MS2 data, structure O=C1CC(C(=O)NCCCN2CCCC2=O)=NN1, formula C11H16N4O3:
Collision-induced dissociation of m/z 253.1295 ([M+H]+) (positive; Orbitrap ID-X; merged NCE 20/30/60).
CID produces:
strong (>30%): 98.0597 126.0910
medium (5-30%): 69.0332 70.0648 129.0291 168.0767 253.1298
weak (<5%): 111.0185 125.1070 143.1177
